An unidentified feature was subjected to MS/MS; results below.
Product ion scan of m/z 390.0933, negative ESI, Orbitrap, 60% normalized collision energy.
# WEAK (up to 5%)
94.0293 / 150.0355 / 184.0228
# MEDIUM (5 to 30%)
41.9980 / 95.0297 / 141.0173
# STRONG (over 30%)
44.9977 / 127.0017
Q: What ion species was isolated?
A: [M+HCOO]-
Q: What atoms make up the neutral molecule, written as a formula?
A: C17H16FN3O2S
Q: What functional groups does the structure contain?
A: amide, thioether, benzene ring, furan, pyrazole, aryl fluoride
Q: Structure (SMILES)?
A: Cn1nccc1-c1ccc(CNC(=O)CSc2ccc(F)cc2)o1
